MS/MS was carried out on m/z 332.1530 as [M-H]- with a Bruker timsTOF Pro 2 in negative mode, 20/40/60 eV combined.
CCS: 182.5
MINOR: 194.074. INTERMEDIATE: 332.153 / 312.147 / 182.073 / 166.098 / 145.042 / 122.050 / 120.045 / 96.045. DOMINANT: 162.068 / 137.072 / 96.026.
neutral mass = 333.1601
precursor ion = C16H19FN5O2-
fragments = 312.147 C16H18N5O2-; 182.073 C8H9FN3O-; 162.068 C8H8N3O-; 137.072 C7H9N2O-; 96.026 C5H3FN-
neutral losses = FH (hydrogen fluoride) to 312.147
formula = C16H20FN5O2
rdbe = 9
groups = urea; pyridine; piperidine; aryl fluoride
smiles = Cc1noc(C2CCCN(C(=O)NC(C)c3ccncc3F)C2)n1
